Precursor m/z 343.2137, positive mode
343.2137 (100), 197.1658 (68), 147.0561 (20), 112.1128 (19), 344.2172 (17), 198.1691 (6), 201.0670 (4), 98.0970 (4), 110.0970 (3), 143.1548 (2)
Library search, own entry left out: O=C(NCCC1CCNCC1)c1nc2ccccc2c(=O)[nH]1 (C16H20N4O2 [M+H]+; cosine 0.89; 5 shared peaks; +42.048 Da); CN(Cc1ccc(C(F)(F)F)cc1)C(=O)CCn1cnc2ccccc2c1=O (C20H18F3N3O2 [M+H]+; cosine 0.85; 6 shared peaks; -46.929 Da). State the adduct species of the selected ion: [M+H]+. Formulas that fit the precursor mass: C14H29F3N4S (-0.2 ppm), C19H26N4O2 (+2.5 ppm), C16H30N4O2S (-7.4 ppm); 33 CHNOPSFCl formulas within 10 ppm. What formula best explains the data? C19H26N4O2. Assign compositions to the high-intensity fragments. 201.0670 C11H9N2O2+, 197.1658 C11H21N2O+, 147.0561 C8H7N2O+, 112.1128 C7H14N+, 110.0970 C7H12N+, 98.0970 C6H12N+. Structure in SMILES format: CN1CCCC(CN(C)C(=O)CCn2cnc3ccccc3c2=O)C1. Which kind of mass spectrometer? Bruker timsTOF Pro 2. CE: stepped 20/40/60 eV. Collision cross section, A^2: 178.9.
